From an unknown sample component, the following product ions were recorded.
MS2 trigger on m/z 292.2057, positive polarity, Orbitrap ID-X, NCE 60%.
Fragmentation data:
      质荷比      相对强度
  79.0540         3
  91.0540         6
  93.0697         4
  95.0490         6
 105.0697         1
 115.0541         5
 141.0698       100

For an [M+H]+ ion, the uncharged species has mass 292.2057 - 1.0073 = 291.1984 Da.
Formula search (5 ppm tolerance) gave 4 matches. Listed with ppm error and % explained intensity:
C11H23F2N7 +0.4 ppm, 6%
C21H25N -0.9 ppm, 95%
C13H29N3O2S +1.3 ppm, 0%
C18H26FNO -4.9 ppm, 20%
Result: C21H25N explains the most MS/MS signal at -0.9 ppm, RDBE 10.
Product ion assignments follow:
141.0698 C11H9+, loss of C10H17N
115.0541 C9H7+, loss of C12H19N
93.0697 C7H9+, loss of C14H17N
91.0540 C7H7+, loss of C14H19N; benzyl/tropylium
79.0540 C6H7+, loss of C15H19N
Substructures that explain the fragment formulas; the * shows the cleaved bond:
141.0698 *Cc1cccc2ccccc12
79.0540 *C#CC(C)(C)C
What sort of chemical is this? Benzenoids > Naphthalenes
Solution: terbinafine (C21H25N), SMILES CN(CC=CC#CC(C)(C)C)Cc1cccc2ccccc12.
